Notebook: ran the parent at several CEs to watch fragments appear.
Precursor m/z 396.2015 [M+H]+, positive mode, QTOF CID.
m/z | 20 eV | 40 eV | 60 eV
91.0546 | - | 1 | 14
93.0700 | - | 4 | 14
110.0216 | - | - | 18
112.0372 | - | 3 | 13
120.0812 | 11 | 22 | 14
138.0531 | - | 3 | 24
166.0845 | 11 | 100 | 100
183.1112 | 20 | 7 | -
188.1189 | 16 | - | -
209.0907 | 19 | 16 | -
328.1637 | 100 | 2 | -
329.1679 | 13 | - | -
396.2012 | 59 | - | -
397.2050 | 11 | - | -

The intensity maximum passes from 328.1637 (C16H21F3N3O+) at low energy to 166.0845 (C7H11F3N+) at high energy.
formula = C19H24F3N5O
name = 1-({4-[(1H-pyrazol-1-yl)methyl]phenyl}methyl)-3-[1-(2,2,2-trifluoroethyl)piperidin-4-yl]urea
smiles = O=C(NCc1ccc(Cn2cccn2)cc1)NC1CCN(CC(F)(F)F)CC1
